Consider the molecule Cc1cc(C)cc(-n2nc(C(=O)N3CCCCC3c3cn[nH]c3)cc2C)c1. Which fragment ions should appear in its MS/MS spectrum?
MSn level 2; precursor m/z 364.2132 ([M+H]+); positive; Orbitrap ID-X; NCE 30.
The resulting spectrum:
strong (>30%): 231.113
medium (5-30%): 135.091 [C8H11N2+] 146.096 163.123 213.102 [C13H13N2O+]
weak (<5%): 174.091 202.086 230.129 [C13H16N3O+]
